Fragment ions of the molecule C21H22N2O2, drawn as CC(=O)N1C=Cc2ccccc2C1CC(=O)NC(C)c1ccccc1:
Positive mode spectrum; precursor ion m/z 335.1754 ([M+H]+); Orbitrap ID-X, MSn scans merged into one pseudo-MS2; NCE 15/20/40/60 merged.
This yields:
172.076 57 C11H10NO+
130.065 100 C9H8N+
105.045 2 C6H5N2+
103.054 20 C8H7+
95.049 12 C6H7O+
77.039 7 C6H5+
51.023 3
43.018 6 C2H3O+
